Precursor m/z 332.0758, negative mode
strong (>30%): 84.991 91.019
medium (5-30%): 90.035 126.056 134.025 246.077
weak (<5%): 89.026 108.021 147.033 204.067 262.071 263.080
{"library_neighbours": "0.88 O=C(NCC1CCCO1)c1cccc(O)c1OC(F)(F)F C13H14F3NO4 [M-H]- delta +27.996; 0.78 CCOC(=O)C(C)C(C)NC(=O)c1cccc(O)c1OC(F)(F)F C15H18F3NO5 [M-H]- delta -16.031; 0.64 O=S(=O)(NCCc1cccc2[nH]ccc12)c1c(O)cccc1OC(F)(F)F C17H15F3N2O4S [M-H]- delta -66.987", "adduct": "[M-H]-", "candidate_formulas": "C13H15N7S2 (+0.1 ppm), C14H14F3NO5 (+2.0 ppm), C12H11F4N5O2 (-5.4 ppm), C11H12N9O2P (-6.2 ppm); 75 CHNOPSFCl formulas within 10 ppm", "formula": "C14H14F3NO5", "smiles": "COC(=O)C1(CNC(=O)c2cccc(O)c2OC(F)(F)F)CC1", "instrument": "Bruker timsTOF Pro 2", "collision_energy": "40 eV", "ccs": "169.9"}
